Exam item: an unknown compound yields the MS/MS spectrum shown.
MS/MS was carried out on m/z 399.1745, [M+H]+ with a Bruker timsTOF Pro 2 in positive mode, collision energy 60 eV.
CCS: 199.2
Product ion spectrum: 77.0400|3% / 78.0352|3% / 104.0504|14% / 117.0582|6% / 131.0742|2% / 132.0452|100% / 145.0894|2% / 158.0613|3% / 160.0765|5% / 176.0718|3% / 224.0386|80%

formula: C22H26N2O3S
smiles: CC(C)(C)C1CN(C(=O)c2ccc(N3CCCS3(=O)=O)cc2)c2ccccc21
